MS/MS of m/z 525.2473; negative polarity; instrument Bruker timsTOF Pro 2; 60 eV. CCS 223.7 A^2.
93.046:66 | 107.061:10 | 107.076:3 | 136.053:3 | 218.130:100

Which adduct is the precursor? [2M-H]-
Anyone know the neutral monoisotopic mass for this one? 263.1270
Neutral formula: C13H17N3O3
rdbe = 7
Compound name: 2-[1-(3-methylpyrazine-2-carbonyl)piperidin-2-yl]acetic acid
Connectivity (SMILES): Cc1nccnc1C(=O)N1CCCCC1CC(=O)O
